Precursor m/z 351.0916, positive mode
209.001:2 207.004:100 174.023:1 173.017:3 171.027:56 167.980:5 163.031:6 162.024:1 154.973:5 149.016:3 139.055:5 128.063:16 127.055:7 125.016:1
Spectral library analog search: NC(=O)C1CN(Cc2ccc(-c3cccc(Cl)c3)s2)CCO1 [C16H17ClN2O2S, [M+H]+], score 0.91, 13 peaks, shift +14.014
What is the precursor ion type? [M+H]+
Identify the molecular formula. C17H19ClN2O2S
Proposed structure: CNC(=O)C1CN(Cc2ccc(-c3cccc(Cl)c3)s2)CCO1
Compound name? 4-{[5-(3-chlorophenyl)thiophen-2-yl]methyl}-N-methylmorpholine-2-carboxamide
Instrument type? Bruker timsTOF Pro 2
Collision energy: 60 eV
Collision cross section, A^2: 186.1
